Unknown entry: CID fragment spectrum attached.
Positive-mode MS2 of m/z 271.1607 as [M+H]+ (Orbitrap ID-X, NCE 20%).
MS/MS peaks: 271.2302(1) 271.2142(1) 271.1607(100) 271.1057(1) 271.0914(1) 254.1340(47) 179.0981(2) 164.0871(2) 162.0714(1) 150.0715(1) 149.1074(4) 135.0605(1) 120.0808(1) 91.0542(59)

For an [M+H]+ ion, the uncharged species has mass 271.1607 - 1.0073 = 270.1534 Da.
Mass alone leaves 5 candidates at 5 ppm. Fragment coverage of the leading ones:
C17H19FN2 +0.7 ppm, 100%
C8H22N4O6 -1.9 ppm, 40%
C7H17F3N8 +2.2 ppm, 51%
C9H23FN4O2S +3.1 ppm, 44%
C14H20F2N2O -3.5 ppm, 99%
Fragment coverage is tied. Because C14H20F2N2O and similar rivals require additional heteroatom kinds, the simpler C17H19FN2 is chosen (+0.7 ppm; RDBE 9).
Fragment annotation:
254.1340 C17H17FN+, loss of ammonia (H3N)
149.1074 C9H13N2+, loss of C8H7F
91.0542 C7H7+, loss of C10H13FN2; benzyl/tropylium
Assign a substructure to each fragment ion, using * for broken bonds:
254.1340 *C1CN(Cc2ccccc2)CC1c1ccc(F)cc1
149.1074 *C(N)CN(*)Cc1ccccc1
91.0542 *Cc1ccccc1
Compound: NC1CN(Cc2ccccc2)CC1c1ccc(F)cc1; Formula: C17H19FN2
